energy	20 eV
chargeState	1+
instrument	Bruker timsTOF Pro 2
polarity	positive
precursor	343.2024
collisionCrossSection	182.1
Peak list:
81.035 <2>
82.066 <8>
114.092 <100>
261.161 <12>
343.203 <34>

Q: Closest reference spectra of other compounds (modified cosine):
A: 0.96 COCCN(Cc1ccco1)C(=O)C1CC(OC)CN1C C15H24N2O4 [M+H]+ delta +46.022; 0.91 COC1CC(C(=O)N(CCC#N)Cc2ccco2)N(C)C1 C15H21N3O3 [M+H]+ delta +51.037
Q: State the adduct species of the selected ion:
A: [M+H]+
Q: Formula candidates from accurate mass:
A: C20H26N2O3 (+2.3 ppm), C10H27FN8O2S (-3.1 ppm), C14H28F2N2O5 (-4.4 ppm), C18H25F3N2O (+9.4 ppm); 39 CHNOPSFCl formulas within 10 ppm
Q: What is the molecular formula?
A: C20H26N2O3
Q: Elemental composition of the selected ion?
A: C20H27N2O3+
Q: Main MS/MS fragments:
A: 261.161 C15H21N2O2+, 114.092 C6H12NO+, 82.066 C5H8N+
Q: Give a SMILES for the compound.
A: COC1CC(C(=O)N(Cc2cccc(C)c2)Cc2ccco2)N(C)C1
